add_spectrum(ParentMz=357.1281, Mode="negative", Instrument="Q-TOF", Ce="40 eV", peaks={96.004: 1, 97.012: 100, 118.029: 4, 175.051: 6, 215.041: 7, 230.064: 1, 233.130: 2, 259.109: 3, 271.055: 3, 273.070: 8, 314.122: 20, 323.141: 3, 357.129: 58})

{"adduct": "[M-H]-", "neutral_mass": "358.1351", "precursor_ion": "C19H21N2O3S-", "fragments": "314.122 C18H20NO2S-; 273.070 C14H13N2O2S-; 215.041 C12H9NOS-; 175.051 C9H7N2O2-; 118.029 C7H4NO-; 97.012 C5H5S-", "neutral_losses": "CHNO (isocyanic acid) to 314.122", "formula": "C19H22N2O3S", "rdbe": "10", "groups": "amide, benzene ring, thiophene", "smiles": "Cc1cc(C(=O)Nc2ccc(C(=O)N(C)C3CCOCC3)cc2)cs1", "name": "5-methyl-N-{4-[methyl(oxan-4-yl)carbamoyl]phenyl}thiophene-3-carboxamide"}
